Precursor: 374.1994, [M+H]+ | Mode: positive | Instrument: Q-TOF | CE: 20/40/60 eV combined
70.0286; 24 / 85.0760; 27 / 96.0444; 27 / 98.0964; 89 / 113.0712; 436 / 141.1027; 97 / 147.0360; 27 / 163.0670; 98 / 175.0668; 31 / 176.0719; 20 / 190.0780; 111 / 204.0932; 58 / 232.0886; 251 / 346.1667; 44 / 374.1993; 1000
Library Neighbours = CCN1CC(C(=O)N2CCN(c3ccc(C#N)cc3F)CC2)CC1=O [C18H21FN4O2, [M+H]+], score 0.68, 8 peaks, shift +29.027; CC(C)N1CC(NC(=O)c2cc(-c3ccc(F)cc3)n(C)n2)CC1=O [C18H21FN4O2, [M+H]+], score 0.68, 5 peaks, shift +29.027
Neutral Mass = 373.1914
Formula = C19H24FN5O2
Fragments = 232.0886 C12H11FN3O+, 190.0780 C10H9FN3+, 163.0670 C9H8FN2+, 141.1027 C7H13N2O+, 113.0712 C5H9N2O+
Rdbe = 10
Groups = amide; tertiary amine; aniline nitrogen; nitrile; benzene ring; piperazine; pyrrolidine
Smiles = CN(C)C1CCN(C(=O)C(=O)N2CCN(c3ccc(F)cc3C#N)CC2)C1
